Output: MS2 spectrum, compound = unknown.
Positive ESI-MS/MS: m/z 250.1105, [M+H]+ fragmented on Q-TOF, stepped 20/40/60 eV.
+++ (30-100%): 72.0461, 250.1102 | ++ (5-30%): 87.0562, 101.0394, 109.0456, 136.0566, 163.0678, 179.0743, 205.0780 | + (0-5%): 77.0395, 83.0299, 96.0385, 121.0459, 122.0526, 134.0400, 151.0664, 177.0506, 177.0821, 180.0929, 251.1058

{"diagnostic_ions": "109.0456 = fluorobenzyl", "formula": "C11H12FN5O", "rdbe": "8", "smiles": "n1nc(-c2ccc(F)c(C)c2)nn1CCC(N)=O"}
